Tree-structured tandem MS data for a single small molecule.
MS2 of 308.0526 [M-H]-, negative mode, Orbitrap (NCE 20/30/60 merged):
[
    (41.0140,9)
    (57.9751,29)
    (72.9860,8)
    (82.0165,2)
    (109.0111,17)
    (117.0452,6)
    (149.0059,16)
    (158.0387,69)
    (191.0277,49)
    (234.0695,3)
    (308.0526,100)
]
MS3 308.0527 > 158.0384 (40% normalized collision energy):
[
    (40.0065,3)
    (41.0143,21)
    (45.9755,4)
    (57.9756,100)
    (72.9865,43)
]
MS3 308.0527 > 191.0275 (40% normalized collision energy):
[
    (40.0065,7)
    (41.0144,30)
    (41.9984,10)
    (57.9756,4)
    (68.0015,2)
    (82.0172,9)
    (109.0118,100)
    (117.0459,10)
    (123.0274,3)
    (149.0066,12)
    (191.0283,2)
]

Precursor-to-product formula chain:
C13H14N3O2S2- -(C8H6OS)-> C5H8N3OS-
1. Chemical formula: C13H15N3O2S2
2. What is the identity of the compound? N-[5-(ethoxymethyl)-1,3,4-thiadiazol-2-yl]-2-(phenylthio)acetamide
3. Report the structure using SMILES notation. CCOCc1nnc(NC(=O)CSc2ccccc2)s1
